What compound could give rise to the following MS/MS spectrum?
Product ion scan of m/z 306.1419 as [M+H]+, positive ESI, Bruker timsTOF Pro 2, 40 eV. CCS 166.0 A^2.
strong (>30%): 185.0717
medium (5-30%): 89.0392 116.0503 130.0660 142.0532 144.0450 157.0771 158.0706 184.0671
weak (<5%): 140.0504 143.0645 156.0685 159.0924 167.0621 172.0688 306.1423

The [M+H]+ assignment implies a neutral mass of 306.1419 - 1.0073 = 305.1346 Da.
Formula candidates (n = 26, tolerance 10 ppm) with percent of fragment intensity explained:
C11H15N9O2 -0.8 ppm, 96%
C16H17F2N3O +2.1 ppm, 98%
C9H14F3N9 +7.2 ppm, 95%
C15H19N3O4 -9.6 ppm, 92%
Coverage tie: C16H17F2N3O and C11H15N9O2. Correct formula C16H17F2N3O, mass error +2.1 ppm, RDBE 9.
Consistent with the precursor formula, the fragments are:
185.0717 C11H9N2O+, loss of C5H9F2N
184.0671 C8H8F2N3+, loss of C8H10O
158.0706 C9H8N3+, loss of C7H10F2O
130.0660 C6H9FNO+, loss of C10H9FN2
116.0503 C5H7FNO+, loss of C11H11FN2
Substructures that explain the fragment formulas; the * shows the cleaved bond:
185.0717 *C(=O)c1cc(C)n(-c2ccccc2)n1
Output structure Cc1cc(C(=O)N(CC(F)F)C2CC2)nn1-c1ccccc1, formula C16H17F2N3O.
